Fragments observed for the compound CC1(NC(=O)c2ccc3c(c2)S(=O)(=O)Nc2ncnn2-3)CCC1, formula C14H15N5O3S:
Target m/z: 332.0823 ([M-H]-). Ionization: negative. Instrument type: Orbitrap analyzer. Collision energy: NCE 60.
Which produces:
moz 75.0239 | I 6; moz 122.0063 | I 7; moz 132.0440 | I 6; moz 156.0436 | I 100; moz 157.0513 | I 77; moz 182.0468 | I 11; moz 186.0922 | I 6; moz 197.0829 | I 10; moz 201.0661 | I 6; moz 216.0770 | I 21; moz 240.0885 | I 52; moz 244.1087 | I 9
